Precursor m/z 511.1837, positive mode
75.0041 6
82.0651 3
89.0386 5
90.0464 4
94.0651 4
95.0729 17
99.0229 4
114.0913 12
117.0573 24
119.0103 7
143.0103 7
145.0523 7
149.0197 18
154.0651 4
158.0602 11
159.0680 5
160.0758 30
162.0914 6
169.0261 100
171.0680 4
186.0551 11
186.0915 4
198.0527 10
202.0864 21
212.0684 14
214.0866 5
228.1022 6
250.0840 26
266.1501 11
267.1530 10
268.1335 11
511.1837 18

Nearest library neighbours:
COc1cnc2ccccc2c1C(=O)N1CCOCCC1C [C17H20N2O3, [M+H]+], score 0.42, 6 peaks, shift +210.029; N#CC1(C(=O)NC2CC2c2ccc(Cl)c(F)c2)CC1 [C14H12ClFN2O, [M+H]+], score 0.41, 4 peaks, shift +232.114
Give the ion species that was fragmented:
[M+H]+
Monoisotopic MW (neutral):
510.1766
Which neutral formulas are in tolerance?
C28H25F3N2O4 (-0.4 ppm), C31H27FN2O2S (-2.6 ppm), C27H28F5O2P (+3.4 ppm), C20H32ClF5N2O3S (+4.3 ppm), C19H32F5N2O4PS (+4.6 ppm); 206 CHNOPSFCl formulas within 5 ppm
Empirical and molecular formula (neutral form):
C28H25F3N2O4
Precursor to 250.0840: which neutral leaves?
C14H15NO4
Structure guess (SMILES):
COc1ccc2nccc(C(=O)CCC3CCN(CC#Cc4cc(F)cc(F)c4F)CC3C(=O)O)c2c1
Instrument:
Orbitrap ID-X, MSn scans merged into one pseudo-MS2
Which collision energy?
NCE 20/40/45/60 merged
